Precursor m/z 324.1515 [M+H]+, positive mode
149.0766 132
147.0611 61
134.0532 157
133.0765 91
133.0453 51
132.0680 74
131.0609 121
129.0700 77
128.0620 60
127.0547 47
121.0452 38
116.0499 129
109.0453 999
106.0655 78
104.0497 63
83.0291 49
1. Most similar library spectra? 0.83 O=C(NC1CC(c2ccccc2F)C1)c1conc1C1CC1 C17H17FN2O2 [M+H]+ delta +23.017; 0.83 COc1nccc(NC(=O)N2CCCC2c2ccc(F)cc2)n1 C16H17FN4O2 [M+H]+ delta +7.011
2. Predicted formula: C19H18FN3O
3. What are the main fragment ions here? 149.0766 C10H10F+, 134.0532 C9H7F+, 131.0609 C8H7N2+, 116.0499 C8H6N+, 109.0453 C7H6F+
4. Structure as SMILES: C1CC(c2ccc(F)cc2)N(C(=O)Nc2ccc3[nH]ccc3c2)C1
5. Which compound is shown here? 2-(4-fluorophenyl)-N-(1H-indol-5-yl)pyrrolidine-1-carboxamide
6. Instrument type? Bruker timsTOF Pro 2
7. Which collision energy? 60 eV
8. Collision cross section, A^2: 177.4
